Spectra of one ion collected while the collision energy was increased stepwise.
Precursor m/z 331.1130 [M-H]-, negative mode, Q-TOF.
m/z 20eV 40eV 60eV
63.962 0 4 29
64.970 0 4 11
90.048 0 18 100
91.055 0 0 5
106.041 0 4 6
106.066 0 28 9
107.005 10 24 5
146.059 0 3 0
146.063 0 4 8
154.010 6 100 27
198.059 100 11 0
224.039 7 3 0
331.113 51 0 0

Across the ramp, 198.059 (C9H12NO2S-) is the base peak at the low end and 90.048 (C7H6-) at the high end.
formula	C17H20N2O3S
smiles	CCNS(=O)(=O)c1ccc(CC(=O)Nc2ccccc2C)cc1
